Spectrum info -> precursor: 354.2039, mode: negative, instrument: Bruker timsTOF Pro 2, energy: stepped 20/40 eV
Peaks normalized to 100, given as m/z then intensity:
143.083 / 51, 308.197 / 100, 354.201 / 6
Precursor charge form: [M+HCOO]-
Formula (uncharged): C16H27N3O3
Deduced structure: C(=O)(NCC1CCC(C(N)=O)O1)NC1CC1C1CCCCC1
